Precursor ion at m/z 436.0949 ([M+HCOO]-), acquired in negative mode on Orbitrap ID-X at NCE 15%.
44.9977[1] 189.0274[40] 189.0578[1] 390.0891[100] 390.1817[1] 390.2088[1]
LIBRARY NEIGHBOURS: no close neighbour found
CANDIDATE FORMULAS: C19H16F3N3OS (+0.2 ppm), C9H14F5N9OS (+1.2 ppm), C16H24Cl2N3O2P (-4.1 ppm); 82 CHNOPSFCl formulas within 5 ppm
FORMULA: C19H16F3N3OS
NEUTRAL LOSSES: CH2O2 (formic acid from the adduct) to 390.0891
SMILES: c1cccc(-c2nc(CCNC(=O)c3ccc(C(F)(F)F)nc3)sc2C)c1
